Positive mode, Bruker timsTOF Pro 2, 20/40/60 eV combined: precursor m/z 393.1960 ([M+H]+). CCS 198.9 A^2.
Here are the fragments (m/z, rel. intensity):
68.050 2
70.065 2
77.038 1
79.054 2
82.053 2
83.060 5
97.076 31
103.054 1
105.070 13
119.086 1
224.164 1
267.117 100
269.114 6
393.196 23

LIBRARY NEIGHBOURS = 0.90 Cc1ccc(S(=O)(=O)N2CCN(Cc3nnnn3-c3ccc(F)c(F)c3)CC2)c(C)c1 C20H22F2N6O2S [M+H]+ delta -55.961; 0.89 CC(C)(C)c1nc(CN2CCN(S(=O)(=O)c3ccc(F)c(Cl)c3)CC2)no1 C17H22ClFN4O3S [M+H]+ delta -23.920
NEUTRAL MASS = 392.1882
FORMULA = C19H28N4O3S
FRAGMENTS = 267.117 C13H19N2O2S+, 105.070 C8H9+, 97.076 C5H9N2+
GROUPS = tertiary amine; sulfonamide; benzene ring; piperazine
SMILES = Cc1ccc(C)c(S(=O)(=O)N2CCN(Cc3noc(C(C)(C)C)n3)CC2)c1
